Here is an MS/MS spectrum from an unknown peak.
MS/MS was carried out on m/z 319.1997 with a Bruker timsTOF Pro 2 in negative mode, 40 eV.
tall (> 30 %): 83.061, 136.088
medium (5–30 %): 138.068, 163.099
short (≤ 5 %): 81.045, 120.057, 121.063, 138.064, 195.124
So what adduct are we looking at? [M-H]-
Composition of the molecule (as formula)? C14H24N8O
Proposed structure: c1(CN2CCOC(c3nc(C(C)C)n[nH]3)C2)nnnn1CCC
